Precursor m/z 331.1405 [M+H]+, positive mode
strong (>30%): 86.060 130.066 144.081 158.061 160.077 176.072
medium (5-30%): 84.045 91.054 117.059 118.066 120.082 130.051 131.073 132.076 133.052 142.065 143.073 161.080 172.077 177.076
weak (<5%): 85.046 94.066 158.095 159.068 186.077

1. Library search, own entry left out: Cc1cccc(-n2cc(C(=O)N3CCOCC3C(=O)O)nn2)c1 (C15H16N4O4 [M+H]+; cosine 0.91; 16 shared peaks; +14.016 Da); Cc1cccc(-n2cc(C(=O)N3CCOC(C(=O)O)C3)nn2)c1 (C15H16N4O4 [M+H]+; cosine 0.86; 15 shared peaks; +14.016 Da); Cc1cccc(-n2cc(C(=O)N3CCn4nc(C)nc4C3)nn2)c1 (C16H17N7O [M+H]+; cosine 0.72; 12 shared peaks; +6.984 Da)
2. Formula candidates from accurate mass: C16H18N4O4 (+1.3 ppm), C11H21F3N4O2S (-1.5 ppm), C16H23FO4S (+9.4 ppm); 56 CHNOPSFCl formulas within 10 ppm
3. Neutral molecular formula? C16H18N4O4
4. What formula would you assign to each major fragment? 133.052 C6H5N4+, 130.051 C5H8NO3+, 91.054 C7H7+, 86.060 C4H8NO+, 84.045 C4H6NO+
5. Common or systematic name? 2-{4-[1-(3-methylphenyl)-1H-1,2,3-triazole-4-carbonyl]morpholin-3-yl}acetic acid
6. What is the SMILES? Cc1cccc(-n2cc(C(=O)N3CCOCC3CC(=O)O)nn2)c1
7. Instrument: Bruker timsTOF Pro 2
8. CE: 40 eV
9. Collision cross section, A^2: 178.1
